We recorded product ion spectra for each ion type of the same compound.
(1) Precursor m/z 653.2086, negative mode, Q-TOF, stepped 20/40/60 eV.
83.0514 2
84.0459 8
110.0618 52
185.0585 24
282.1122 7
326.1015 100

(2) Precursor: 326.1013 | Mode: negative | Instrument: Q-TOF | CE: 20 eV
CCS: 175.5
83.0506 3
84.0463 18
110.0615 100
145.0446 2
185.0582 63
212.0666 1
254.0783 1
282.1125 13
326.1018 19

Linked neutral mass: 327.1079 from 653.2086 as [2M-H]-, 327.1086 from 326.1013 as [M-H]-
Question: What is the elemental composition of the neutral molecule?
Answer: C16H16F3NO3
Question: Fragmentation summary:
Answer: from the [M-H]- precursor, 282.1125 C15H15F3NO-; 185.0582 C10H8F3-; 110.0615 C6H8NO-; 84.0463 C4H6NO-
Question: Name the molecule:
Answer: 1-{3-[3-(trifluoromethyl)phenyl]pyrrolidine-1-carbonyl}cyclopropane-1-carboxylic acid
Question: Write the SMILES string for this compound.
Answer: FC(F)(F)c1cccc(C2CCN(C(=O)C3(C(=O)O)CC3)C2)c1
